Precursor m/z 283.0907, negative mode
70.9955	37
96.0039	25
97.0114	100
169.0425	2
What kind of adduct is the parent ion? [M-H]-. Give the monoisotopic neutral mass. 284.0983. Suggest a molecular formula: C16H16N2OS. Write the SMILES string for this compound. Cc1ccsc1C(=O)Nc1ccc(C(C)(C)C#N)cc1. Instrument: Bruker timsTOF Pro 2. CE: 60 eV. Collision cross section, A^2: 174.3.
